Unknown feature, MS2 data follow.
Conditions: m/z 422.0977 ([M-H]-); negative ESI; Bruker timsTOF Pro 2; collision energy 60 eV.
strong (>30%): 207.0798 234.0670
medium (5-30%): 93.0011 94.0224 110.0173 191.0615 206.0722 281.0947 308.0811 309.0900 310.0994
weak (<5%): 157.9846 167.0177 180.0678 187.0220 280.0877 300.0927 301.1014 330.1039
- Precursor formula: C22H17FN3O3S-
- Candidate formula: C22H18FN3O3S
- How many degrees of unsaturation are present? 15
- What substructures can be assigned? amide; benzene ring; imidazole; aryl fluoride
- Propose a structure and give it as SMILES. CCS(=O)(=O)c1ccc(F)c(C(=O)Nc2ccc(-c3nc4ccccc4[nH]3)cc2)c1
